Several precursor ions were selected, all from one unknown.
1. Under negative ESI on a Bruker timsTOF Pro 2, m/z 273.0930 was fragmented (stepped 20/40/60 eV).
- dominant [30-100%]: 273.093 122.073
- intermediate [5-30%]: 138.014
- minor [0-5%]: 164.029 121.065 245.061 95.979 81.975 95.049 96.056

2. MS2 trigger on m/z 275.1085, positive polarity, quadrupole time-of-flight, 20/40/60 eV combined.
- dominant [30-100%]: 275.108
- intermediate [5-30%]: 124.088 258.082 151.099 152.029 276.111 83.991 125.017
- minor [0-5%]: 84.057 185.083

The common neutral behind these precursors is 274.1003 from 273.0930 as [M-H]-, 274.1012 from 275.1085 as [M+H]+.
1. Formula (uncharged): C12H14N6S
2. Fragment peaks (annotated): from the [M-H]- precursor, 164.029 C7H6N3S-; 138.014 C5H4N3S-; 122.073 C6H8N3-; 121.065 C6H7N3-
3. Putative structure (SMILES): c1(C2CCN(c3snc(C)c3C#N)C2)n[nH]c(C)n1
